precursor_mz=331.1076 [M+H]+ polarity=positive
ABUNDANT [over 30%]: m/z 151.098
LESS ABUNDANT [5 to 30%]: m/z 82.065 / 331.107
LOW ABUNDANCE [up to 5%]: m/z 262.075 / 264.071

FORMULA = C15H15ClN6O
FRAGMENTS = 262.075 C13H13ClN3O+, 151.098 C7H11N4+, 82.065 C5H8N+
GROUPS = tertiary amine; benzene ring; pyrrolidine; aryl chloride
SMILES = Clc1ccccc1-c1nnc(CN2CCC(n3cncn3)C2)o1
INSTRUMENT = Bruker timsTOF Pro 2
COLLISION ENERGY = 20 eV
CCS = 179.9
